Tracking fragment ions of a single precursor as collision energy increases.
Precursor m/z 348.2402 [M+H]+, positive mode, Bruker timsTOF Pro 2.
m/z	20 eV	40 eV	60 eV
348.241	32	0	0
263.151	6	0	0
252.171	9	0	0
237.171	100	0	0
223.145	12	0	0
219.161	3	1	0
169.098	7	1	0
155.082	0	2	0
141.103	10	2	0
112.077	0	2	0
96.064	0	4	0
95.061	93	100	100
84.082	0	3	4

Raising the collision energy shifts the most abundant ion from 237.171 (C12H21N4O+) to 95.061 (C5H7N2+).
Question: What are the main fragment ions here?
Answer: 237.171 C12H21N4O+; 223.145 C12H19N2O2+; 95.061 C5H7N2+
Question: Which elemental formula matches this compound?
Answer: C18H29N5O2
Question: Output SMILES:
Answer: CN(Cc1cnn(C)c1)C(=O)C1CCCN(C(=O)NC2CCCC2)C1
Question: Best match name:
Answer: N1-cyclopentyl-N3-methyl-N3-[(1-methyl-1H-pyrazol-4-yl)methyl]piperidine-1,3-dicarboxamide
